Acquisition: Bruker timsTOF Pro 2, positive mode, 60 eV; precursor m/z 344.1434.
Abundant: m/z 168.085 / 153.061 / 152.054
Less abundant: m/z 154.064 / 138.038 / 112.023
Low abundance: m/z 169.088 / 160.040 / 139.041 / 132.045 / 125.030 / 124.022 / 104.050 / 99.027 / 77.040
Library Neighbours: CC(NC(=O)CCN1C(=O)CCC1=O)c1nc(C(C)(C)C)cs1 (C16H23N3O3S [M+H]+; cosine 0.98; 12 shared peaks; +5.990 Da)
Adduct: [M+H]+
Formula: C18H21N3O2S
Fragments: 168.085 C9H14NS+; 153.061 C8H11NS+; 152.054 C8H10NS+; 138.038 C7H8NS+; 112.023 C5H6NS+
Smiles: CC(NC(=O)Cc1noc2ccccc12)c1nc(C(C)(C)C)cs1
Name: 2-(1,2-benzoxazol-3-yl)-N-[1-(4-tert-butyl-1,3-thiazol-2-yl)ethyl]acetamide
